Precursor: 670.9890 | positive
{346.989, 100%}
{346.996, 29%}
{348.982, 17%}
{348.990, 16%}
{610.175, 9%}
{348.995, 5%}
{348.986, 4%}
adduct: [2M+Na]+
formula: C10H13ClN2O4S2
instrument: Bruker timsTOF Pro 2
collision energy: stepped 20/40/60 eV
ccs: 224.6
